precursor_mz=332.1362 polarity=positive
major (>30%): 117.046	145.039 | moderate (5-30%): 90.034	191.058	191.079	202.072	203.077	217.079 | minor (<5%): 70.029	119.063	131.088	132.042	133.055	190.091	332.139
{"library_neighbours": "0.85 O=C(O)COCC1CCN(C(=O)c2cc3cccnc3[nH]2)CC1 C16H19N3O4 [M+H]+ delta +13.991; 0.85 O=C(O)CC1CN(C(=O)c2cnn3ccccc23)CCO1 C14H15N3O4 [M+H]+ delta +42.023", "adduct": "[M+H]+", "neutral_mass": "331.1281", "candidate_formulas": "C9H23Cl2N7O2 (-0.3 ppm), C15H17N5O4 (+2.6 ppm), C12H27ClFN3S2 (-9.0 ppm); 52 CHNOPSFCl formulas within 10 ppm", "formula": "C15H17N5O4", "precursor_ion": "C15H18N5O4+", "fragments": "133.055 C8H7NO+; 90.034 C6H4N+; 70.029 C3H4NO+", "smiles": "O=C(O)CN(C(=O)c1ccc(-n2cnnn2)cc1)C1CCOCC1", "instrument": "Bruker timsTOF Pro 2", "collision_energy": "40 eV", "ccs": "190.5"}
